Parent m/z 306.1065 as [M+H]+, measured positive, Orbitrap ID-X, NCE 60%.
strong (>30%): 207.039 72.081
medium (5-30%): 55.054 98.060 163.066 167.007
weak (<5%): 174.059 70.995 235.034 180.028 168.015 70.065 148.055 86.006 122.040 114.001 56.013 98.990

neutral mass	305.0998
precursor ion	C15H17FN3OS+
fragments	235.034 C11H8FN2OS+; 207.039 C10H8FN2S+; 98.060 C5H8NO+; 72.081 C4H10N+; 55.054 C4H7+
neutral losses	C4H9N (pyrrolidine) to 235.034
formula	C15H16FN3OS
rdbe	9
groups	amide, aniline nitrogen, benzene ring, pyrrolidine, thiazole, aryl fluoride
smiles	O=C(Cc1csc(Nc2ccc(F)cc2)n1)N1CCCC1
